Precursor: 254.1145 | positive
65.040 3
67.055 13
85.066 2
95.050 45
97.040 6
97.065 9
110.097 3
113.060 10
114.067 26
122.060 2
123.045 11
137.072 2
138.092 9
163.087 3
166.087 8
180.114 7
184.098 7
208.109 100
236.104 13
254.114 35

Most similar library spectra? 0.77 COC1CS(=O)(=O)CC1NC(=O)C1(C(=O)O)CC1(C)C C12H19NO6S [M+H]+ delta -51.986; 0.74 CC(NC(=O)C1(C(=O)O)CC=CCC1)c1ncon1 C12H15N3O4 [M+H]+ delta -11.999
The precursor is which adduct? [M+H]+
Elemental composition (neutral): C11H15N3O4
What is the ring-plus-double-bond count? 6
Best-matching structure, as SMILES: CC(NC(=O)C1(C(=O)O)CC1(C)C)c1ncon1
Which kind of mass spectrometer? Bruker timsTOF Pro 2
Which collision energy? stepped 20/40/60 eV
CCS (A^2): 154.7
